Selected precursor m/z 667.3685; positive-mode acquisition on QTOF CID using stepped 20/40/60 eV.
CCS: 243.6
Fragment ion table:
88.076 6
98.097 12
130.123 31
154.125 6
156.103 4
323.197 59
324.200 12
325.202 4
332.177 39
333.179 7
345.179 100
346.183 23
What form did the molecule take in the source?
[2M+Na]+
Elemental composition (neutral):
C17H26N2O4
Candidate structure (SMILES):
COc1cc(CCNC(=O)N2CCC(C)OC(C)C2)ccc1O
